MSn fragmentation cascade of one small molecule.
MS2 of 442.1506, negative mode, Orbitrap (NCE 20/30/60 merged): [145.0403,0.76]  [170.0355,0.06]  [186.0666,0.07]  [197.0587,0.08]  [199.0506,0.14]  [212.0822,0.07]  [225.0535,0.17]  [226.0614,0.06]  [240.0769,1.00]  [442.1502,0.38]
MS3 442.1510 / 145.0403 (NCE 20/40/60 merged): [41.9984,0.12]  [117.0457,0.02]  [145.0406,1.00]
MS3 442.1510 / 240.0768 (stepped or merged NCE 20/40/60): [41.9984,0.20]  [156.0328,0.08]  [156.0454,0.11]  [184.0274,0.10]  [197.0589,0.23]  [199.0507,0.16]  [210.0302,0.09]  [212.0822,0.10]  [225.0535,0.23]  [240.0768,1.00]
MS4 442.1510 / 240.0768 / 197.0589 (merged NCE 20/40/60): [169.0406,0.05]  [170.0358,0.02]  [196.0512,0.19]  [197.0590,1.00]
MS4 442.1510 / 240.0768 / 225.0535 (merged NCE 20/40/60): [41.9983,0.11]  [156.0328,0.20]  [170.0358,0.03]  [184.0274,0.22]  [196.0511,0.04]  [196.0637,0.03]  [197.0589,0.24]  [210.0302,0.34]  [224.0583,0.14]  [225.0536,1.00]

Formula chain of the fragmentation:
C24H20N5O4-, minus C16H15N3O3 gives C8H5N2O-
C24H20N5O4-, minus C11H10N2O2 gives C13H10N3O2-, minus C2H3O gives C11H7N3O-
C24H20N5O4-, minus C11H10N2O2 gives C13H10N3O2-, minus CH3 gives C12H7N3O2-
1. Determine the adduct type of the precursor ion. [M-H]-
2. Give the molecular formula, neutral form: C24H21N5O4
3. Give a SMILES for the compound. CC1C(=O)N2c3ccccc3C3(O)CC4C(=O)NC(C)(c5nc6ccccc6c(=O)n54)N1C23
4. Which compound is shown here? BRD-K35234321-001-01-9
